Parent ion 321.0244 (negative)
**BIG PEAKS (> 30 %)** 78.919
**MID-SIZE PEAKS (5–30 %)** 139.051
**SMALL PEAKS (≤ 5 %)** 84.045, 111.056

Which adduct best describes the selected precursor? [M-H]-. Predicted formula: C14H15BrN2O2. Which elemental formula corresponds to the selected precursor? C14H14BrN2O2-. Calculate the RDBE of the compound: 8. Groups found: amide; benzene ring; aryl bromide. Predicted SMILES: CCc1oncc1NC(=O)CCc1ccccc1Br. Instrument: Bruker timsTOF Pro 2. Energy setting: 60 eV. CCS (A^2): 165.5.
